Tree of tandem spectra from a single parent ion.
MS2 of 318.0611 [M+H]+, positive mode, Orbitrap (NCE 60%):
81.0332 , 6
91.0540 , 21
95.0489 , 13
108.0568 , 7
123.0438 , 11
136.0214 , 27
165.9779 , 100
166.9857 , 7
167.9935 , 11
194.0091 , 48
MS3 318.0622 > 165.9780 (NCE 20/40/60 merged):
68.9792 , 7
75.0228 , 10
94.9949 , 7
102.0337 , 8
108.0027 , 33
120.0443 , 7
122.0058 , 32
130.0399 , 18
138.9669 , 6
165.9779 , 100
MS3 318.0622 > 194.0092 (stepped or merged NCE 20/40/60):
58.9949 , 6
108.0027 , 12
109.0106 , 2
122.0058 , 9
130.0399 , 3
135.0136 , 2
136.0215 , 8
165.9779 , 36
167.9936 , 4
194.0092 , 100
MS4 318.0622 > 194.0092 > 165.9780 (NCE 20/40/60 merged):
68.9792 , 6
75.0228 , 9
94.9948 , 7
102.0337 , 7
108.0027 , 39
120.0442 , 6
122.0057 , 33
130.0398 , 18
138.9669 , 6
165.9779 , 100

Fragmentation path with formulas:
C16H16NO2S2+ -(C9H12O2)-> C7H4NS2+
C16H16NO2S2+ -(C7H8O2)-> C9H8NS2+ -(C2H4)-> C7H4NS2+
What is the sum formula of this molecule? C16H15NO2S2. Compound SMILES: COc1ccc(OCCSc2nc3ccccc3s2)cc1.
